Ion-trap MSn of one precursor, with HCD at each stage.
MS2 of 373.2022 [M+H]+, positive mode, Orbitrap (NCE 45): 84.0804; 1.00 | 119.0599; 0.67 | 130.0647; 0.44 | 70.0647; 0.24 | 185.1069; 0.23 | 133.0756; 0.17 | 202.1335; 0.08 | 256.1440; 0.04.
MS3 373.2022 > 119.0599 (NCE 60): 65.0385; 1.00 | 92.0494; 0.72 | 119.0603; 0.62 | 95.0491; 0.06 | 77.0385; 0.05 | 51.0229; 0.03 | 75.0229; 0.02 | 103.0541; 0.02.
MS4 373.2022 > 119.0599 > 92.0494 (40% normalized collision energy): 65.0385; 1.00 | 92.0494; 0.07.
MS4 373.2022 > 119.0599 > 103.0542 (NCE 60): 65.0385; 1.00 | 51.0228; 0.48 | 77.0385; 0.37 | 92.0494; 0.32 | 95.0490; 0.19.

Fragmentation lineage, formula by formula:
C23H25N4O+ -(C16H18N2O)-> C7H7N2+ -(CHN)-> C6H6N+
Formula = C23H24N4O
Smiles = O=C(CCn1ccc2ccccc21)N1CCCCC1c1nc2ccccc2[nH]1
